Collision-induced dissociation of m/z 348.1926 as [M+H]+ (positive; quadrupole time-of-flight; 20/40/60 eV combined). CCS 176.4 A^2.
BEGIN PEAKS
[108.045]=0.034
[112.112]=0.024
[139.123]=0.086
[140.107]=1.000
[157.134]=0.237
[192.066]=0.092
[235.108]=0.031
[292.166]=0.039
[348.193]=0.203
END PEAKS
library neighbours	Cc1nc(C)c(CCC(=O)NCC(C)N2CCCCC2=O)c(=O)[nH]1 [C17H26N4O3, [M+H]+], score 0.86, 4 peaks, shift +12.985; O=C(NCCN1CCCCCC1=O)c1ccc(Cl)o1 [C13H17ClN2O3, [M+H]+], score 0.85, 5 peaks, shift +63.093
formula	C18H25N3O4
precursor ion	C18H26N3O4+
name	2-hydroxy-N-[2-(2-oxoazepan-1-yl)ethyl]-5-propanamidobenzamide
smiles	CCC(=O)Nc1ccc(O)c(C(=O)NCCN2CCCCCC2=O)c1
